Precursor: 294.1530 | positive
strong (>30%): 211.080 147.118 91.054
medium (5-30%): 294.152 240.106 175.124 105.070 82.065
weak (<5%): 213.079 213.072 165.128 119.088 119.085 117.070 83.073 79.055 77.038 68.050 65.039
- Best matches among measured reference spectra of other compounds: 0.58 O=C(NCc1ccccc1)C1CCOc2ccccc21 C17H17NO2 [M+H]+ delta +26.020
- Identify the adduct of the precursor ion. [M+H-H2O]+
- Neutral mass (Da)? 311.1555
- MolecularFormula: C16H25NO3S
- Give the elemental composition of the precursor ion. C16H24NO2S+
- Give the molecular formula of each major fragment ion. 240.106 C12H18NO2S+, 211.080 C11H15O2S+, 147.118 C11H15+, 105.070 C8H9+, 91.054 C7H7+, 82.065 C5H8N+, 65.039 C5H5+
- Anything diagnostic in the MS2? 91.054 = benzyl/tropylium, 77.038 = phenyl
- Any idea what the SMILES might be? CC(C)CCc1ccc(S(=O)(=O)N2CCC(O)CC2)cc1
- MS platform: Bruker timsTOF Pro 2
- Collision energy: 20/40/60 eV combined
- Collision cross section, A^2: 172.6
